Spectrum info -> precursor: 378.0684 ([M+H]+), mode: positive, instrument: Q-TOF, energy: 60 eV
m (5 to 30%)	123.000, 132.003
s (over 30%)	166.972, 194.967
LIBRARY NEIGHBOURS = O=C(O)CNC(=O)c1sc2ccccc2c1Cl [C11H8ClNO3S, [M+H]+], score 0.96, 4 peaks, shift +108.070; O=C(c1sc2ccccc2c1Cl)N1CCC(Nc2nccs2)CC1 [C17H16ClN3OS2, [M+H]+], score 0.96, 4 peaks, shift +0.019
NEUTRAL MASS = 377.0601
CANDIDATE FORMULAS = C13H14F6NO3P (-1.1 ppm), C17H16ClN3O3S (+2.7 ppm), C21H16NO2PS (-7.5 ppm); 155 CHNOPSFCl formulas within 10 ppm
FORMULA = C17H16ClN3O3S
FRAGMENTS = 194.967 C9H4ClOS+, 166.972 C8H4ClS+, 132.003 C8H4S+
GROUPS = amide, methoxy, benzene ring, pyrrolidine, thiophene, aryl chloride
SMILES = COC1CC(c2nnc(C)o2)N(C(=O)c2sc3ccccc3c2Cl)C1
